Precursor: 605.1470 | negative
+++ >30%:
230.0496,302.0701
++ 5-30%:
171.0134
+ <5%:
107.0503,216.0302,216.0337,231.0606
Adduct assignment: [2M-H]-
Neutral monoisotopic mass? 303.0777
Neutral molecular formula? C12H17NO6S
Annotate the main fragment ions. 302.0701 C12H16NO6S-, 230.0496 C9H12NO4S-, 216.0337 C8H10NO4S-, 171.0134 C7H7O3S-, 107.0503 C7H7O-
Substructures: carboxylic acid, methoxy, sulfonamide, benzene ring
Canonical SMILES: COc1cccc(S(=O)(=O)N(C)CCC(=O)O)c1OC
Which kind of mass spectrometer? Bruker timsTOF Pro 2
Energy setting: 20/40/60 eV combined
Collision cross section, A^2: 222.9
